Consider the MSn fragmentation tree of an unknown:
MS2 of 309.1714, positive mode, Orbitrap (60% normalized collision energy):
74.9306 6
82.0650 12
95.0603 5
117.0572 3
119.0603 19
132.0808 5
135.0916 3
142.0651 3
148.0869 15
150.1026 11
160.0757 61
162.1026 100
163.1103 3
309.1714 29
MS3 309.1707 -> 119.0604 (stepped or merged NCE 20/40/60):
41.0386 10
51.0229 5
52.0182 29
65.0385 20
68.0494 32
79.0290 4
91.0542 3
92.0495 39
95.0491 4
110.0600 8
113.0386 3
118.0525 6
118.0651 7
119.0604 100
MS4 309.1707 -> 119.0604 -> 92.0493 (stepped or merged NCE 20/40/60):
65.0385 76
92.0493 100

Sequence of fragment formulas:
C18H21N4O+ -(C11H14N2O)-> C7H7N2+ -(CHN)-> C6H6N+
Precursor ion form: [M+H]+. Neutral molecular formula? C18H20N4O. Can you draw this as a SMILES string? O=c1cccc2n1CC1CC2CN(c2ccnc(C3CC3)n2)C1.
